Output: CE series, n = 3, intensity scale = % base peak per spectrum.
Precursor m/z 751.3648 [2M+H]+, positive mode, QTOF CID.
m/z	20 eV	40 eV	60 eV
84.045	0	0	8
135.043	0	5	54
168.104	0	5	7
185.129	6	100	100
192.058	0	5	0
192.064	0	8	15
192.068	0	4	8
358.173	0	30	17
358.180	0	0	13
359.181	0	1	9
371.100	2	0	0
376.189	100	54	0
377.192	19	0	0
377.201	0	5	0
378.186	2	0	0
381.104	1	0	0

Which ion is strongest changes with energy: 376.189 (C19H26N3O5+) at the low end, 185.129 (C9H17N2O2+) at the high end.
Question: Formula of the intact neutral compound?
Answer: C19H25N3O5
Question: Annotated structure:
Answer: COc1cccc(C(=O)NCC(=O)NC2CCC(=O)NC2C2CCCO2)c1
